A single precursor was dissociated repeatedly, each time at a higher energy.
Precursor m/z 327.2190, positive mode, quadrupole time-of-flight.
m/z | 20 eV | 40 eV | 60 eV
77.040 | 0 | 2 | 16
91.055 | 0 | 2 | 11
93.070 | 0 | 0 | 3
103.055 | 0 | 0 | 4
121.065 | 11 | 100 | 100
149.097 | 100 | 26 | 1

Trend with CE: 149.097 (C10H13O+) dominant early, 121.065 (C8H9O+) dominant late.
What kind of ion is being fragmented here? [M+H]+. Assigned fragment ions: 149.097 C10H13O+; 121.065 C8H9O+; 91.055 C7H7+; 77.040 C6H5+. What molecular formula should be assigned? C19H26N4O. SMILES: CCOc1ccc(CN2CCN(c3nccnc3C)CC2)c(C)c1.
